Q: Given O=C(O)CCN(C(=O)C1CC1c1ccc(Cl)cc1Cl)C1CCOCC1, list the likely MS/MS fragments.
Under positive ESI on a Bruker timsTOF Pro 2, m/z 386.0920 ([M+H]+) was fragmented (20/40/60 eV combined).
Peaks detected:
Big peaks, >30%: 174.1133 [C8H16NO3+] / 178.0191 / 212.9877 [C10H7Cl2O+]
Mid-size peaks, 5-30%: 114.0925 [C6H12NO+] / 115.0551 [C9H7+] / 149.0164 [C9H6Cl+] / 150.0237 [C9H7Cl+] / 177.0113 [C10H6ClO+] / 284.0244 [C13H12Cl2NO2+] / 302.0348 [C13H14Cl2NO3+] / 368.0824 [C18H20Cl2NO3+] / 386.0930 [C18H22Cl2NO4+]
Small peaks, <5%: 143.0499 [C10H7O+] / 184.9929 [C9H7Cl2+] / 326.0711 [C16H18Cl2NO2+]
CCS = 187.0
